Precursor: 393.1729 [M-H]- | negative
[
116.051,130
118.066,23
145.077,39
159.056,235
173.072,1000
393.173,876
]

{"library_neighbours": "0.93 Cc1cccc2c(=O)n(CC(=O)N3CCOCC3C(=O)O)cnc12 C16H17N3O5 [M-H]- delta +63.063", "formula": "C22H23FN4O2", "fragments": "173.072 C10H9N2O-, 159.056 C9H7N2O-, 145.077 C9H9N2-, 116.051 C8H6N-", "smiles": "Cc1cccc2c(=O)n(CC(=O)NCC3CCN(c4ccc(F)cc4)C3)cnc12", "instrument": "Bruker timsTOF Pro 2", "collision_energy": "20/40/60 eV combined", "ccs": "195.4"}
